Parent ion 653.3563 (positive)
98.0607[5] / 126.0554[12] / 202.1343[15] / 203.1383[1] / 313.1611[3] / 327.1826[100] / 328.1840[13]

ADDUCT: [2M+H]+
FORMULA: C18H22N4O2
RDBE: 10
SMILES: O=C1CCCN1CC(=O)N1CCCC(c2c[nH]c3ncccc23)C1
NAME: 1-[2-oxo-2-(3-{1H-pyrrolo[2,3-b]pyridin-3-yl}piperidin-1-yl)ethyl]pyrrolidin-2-one
INSTRUMENT: Bruker timsTOF Pro 2
COLLISION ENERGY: 40 eV
CCS: 240.5
